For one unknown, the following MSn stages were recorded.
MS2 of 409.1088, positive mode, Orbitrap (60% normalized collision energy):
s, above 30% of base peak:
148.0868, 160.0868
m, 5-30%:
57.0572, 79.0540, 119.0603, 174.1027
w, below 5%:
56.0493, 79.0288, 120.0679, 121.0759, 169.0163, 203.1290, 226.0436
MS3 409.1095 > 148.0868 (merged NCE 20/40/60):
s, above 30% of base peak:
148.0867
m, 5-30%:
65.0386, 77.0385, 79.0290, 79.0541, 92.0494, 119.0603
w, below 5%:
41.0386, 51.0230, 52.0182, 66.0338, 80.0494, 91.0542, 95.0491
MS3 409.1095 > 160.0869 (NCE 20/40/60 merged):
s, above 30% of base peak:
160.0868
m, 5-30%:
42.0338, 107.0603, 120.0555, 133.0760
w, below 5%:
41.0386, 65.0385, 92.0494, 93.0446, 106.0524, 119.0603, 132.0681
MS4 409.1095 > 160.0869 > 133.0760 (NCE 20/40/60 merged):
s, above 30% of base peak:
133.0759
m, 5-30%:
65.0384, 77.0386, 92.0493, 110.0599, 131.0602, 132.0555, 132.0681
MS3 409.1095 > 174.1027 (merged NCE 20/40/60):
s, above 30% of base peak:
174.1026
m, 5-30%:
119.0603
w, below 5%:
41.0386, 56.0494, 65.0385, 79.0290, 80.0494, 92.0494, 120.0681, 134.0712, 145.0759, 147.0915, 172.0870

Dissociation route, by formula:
C18H22ClN4O3S+ -(C10H12ClNO3S)-> C8H10N3+
C18H22ClN4O3S+ -(C9H12ClNO3S)-> C9H10N3+ -(CHN)-> C8H9N2+
C18H22ClN4O3S+ -(C8H10ClNO3S)-> C10H12N3+
{"adduct": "[M+H]+", "formula": "C18H21ClN4O3S", "smiles": "COc1ccc(S(=O)(=O)N(C)C2CN(c3ccc(C4CC4)nn3)C2)cc1Cl"}
